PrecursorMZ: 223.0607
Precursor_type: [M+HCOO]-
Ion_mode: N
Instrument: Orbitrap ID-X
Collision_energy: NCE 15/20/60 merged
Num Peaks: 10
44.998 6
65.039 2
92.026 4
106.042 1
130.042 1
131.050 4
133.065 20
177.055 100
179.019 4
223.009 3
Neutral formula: C10H10O3
Identify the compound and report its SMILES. O=C(O)C1CC1c1cccc(O)c1
